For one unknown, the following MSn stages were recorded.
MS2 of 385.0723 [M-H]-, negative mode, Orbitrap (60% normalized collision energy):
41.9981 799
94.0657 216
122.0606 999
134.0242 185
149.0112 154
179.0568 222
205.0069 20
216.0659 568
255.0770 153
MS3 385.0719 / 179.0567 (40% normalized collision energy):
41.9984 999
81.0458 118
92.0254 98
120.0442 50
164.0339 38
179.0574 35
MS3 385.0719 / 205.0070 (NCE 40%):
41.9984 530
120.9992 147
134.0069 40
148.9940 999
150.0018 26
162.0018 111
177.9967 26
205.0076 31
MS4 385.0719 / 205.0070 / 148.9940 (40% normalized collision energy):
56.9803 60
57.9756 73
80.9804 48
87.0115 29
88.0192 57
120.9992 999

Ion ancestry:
C16H13N6O4S-, minus C9H6N2O2S gives C7H7N4O2-
C16H13N6O4S-, minus C7H8N4O2 gives C9H5N2O2S-, minus C2H2NO gives C7H3NOS-
Question: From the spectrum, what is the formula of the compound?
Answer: C16H14N6O4S
Question: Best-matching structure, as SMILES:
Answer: Cn1ccnc1C1(CNC(=O)c2cc3cc[nH]c(=O)c3s2)NC(=O)NC1=O
